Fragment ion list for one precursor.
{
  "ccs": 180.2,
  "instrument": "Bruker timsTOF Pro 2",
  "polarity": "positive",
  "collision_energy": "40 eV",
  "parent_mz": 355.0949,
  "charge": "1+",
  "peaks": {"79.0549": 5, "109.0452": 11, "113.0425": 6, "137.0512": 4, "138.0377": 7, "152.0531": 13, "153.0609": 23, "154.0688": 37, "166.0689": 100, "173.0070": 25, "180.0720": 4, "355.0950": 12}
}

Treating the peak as [M+H]+ leaves a neutral of 355.0949 - 1.0073 = 354.0876 Da.
Elemental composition C16H19FN2O2S2 (+1.2 ppm, RDBE 8), picked from 127 formulas within 10 ppm.
Annotated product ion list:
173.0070 C7H6FO2S+, loss of C9H14N2S
166.0689 C9H12NS+, loss of C7H8FNO2S
154.0688 C8H12NS+, loss of C8H8FNO2S
153.0609 C8H11NS+, loss of C8H9FNO2S
152.0531 C8H10NS+, loss of C8H10FNO2S
138.0377 C7H8NS+, loss of C9H12FNO2S
109.0452 C7H6F+, loss of C9H14N2O2S2; fluorobenzyl
These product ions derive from Cc1ccc(F)c(S(=O)(=O)NCCc2nc3c(s2)CCCC3)c1, molecular formula C16H19FN2O2S2.
